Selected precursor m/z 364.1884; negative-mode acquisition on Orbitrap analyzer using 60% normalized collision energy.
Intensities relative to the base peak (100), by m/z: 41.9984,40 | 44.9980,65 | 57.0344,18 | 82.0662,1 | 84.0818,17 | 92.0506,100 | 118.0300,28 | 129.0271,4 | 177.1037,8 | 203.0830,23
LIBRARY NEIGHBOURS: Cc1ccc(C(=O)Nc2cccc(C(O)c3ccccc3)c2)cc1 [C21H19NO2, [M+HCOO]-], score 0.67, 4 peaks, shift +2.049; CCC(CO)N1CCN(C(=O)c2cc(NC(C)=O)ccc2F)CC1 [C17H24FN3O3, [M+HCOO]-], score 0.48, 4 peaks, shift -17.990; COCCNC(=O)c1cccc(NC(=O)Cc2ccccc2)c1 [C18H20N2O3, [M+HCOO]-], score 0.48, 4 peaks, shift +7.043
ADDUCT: [M+HCOO]-
NEUTRAL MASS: 319.1896
CANDIDATE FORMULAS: C17H25N3O3 (+1.9 ppm), C15H30NO4P (-3.3 ppm), C16H30ClNO3 (-3.8 ppm); 7 CHNOPSFCl formulas within 5 ppm
FORMULA: C17H25N3O3
PRECURSOR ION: C18H26N3O5-
RDBE: 7
SMILES: CCCNC(=O)c1cccc(NC(=O)N2CCOCC(C)C2)c1
